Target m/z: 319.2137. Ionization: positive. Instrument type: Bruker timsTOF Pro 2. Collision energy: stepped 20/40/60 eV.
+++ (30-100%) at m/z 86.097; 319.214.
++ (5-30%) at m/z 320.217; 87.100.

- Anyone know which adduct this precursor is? [M+H]+
- Neutral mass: 318.2056
- Give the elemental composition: C17H26N4O2
- Give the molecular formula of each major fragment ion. 86.097 C5H12N+
- Structural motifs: amide, tertiary amine, pyridine, piperazine
- Any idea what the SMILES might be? CCN(CC)CC(=O)N1CCN(C(=O)c2ccnc(C)c2)CC1
